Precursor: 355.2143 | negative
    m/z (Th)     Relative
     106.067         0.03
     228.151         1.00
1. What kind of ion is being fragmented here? [M-H]-
2. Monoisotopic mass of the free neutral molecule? 356.2212
3. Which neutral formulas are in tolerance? C20H28N4O2 (+1.0 ppm), C14H34Cl2N6 (-1.8 ppm), C20H33FO2S (+8.6 ppm); 34 CHNOPSFCl formulas within 10 ppm
4. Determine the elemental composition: C20H28N4O2
5. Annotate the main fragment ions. 228.151 C14H18N3-, 106.067 C7H8N-
6. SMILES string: Cc1cccc(-n2nc(C(C)(C)C)cc2NC(=O)NC2CCOCC2)c1
7. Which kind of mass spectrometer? Bruker timsTOF Pro 2
8. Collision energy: 40 eV
9. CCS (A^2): 201.5
